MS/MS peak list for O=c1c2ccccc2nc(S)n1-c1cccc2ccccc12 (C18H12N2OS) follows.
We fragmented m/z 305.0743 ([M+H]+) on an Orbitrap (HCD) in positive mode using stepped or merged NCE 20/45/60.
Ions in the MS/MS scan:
63.997 2
79.021 13
90.034 3
108.080 4
117.045 4 C7H5N2+
120.044 2
128.062 18 C10H8+
134.006 5
145.040 22 C8H5N2O+
152.016 4
159.026 2
162.001 31 C8H4NOS+
216.081 4
243.092 2 C17H11N2+
244.076 2
246.091 2
271.087 18 C18H11N2O+
288.048 4 C18H10NOS+
305.074 100 C18H13N2OS+
